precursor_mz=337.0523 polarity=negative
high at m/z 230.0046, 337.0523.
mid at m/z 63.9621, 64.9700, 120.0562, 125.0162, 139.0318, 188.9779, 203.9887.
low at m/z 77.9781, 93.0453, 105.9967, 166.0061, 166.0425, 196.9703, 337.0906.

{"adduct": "[M-H]-", "formula": "C14H15ClN4O2S", "smiles": "Cc1ccc(S(=O)(=O)NC2CN(c3cnccn3)C2)cc1Cl", "instrument": "Orbitrap ID-X, MSn scans merged into one pseudo-MS2", "collision_energy": "NCE 20/40/45/60 merged"}
